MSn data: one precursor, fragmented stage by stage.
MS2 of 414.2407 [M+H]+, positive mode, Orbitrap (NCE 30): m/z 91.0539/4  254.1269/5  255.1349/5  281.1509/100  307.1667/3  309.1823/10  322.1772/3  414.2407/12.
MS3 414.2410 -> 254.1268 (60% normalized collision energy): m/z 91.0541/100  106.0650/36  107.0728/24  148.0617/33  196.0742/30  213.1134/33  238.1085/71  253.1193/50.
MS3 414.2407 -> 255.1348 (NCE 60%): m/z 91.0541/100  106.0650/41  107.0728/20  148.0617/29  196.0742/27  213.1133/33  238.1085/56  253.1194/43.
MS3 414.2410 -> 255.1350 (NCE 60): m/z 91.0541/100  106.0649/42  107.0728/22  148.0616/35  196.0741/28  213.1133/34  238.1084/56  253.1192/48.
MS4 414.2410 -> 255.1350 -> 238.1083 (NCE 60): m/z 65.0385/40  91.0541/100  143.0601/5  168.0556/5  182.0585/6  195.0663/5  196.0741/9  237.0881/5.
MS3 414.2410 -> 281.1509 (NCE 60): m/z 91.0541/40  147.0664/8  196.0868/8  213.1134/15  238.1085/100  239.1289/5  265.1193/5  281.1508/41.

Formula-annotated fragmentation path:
C24H28N7+ -(C11H14N)-> C13H14N6+
C24H28N7+ -(C11H13N)-> C13H15N6+ -(H3N)-> C13H12N5+
C24H28N7+ -(C9H11N)-> C15H17N6+
1. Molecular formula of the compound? C24H27N7
2. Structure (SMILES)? Cc1ccc(Nc2nc(N3CCN(Cc4ccccc4)CC3)nc3c2cnn3C)cc1
